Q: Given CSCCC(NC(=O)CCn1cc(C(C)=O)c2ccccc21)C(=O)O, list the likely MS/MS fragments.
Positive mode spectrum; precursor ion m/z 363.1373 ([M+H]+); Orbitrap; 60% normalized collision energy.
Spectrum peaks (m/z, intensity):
43.0176[56](C2H3O+) 56.0492[95](C3H6N+) 61.0103[50](C2H5S+) 104.0524[38](C4H10NS+) 130.0646[999](C9H8N+) 133.0313[28](C5H9O2S+) 168.0803[126](C12H10N+) 172.0752[333](C11H10NO+)
